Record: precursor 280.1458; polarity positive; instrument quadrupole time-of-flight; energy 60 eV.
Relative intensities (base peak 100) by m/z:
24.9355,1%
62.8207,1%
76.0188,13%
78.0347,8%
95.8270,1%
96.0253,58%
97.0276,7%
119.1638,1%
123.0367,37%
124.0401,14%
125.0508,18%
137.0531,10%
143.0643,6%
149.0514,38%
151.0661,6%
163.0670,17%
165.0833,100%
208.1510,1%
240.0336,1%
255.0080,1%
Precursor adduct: [M+H]+
Neutral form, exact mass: 279.1383
Provide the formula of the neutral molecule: C14H18FN3O2
Index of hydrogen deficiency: 7
What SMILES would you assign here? c1ccc(N2CCCC2C(=O)N2CCOCC2)nc1F
